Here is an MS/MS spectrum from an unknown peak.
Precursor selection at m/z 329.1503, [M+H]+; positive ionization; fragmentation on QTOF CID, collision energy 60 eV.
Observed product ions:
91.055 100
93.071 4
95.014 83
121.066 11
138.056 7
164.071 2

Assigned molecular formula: C18H20N2O4. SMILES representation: COc1ccccc1CC(=O)N1CCN(C(=O)c2ccco2)CC1. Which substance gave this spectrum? 1-[4-(furan-2-carbonyl)piperazin-1-yl]-2-(2-methoxyphenyl)ethan-1-one.
